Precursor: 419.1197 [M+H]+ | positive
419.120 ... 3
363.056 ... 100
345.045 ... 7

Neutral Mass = 418.1118
Formula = C21H23ClN2O3S
Groups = ester, lactam, benzene ring, thiophene, aryl chloride
Smiles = CC(C)(C)OC(=O)CC1N=C(c2ccc(Cl)cc2)c2c(sc(C)c2C)NC1=O
Instrument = Orbitrap ID-X
Collision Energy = 15% (normalized)
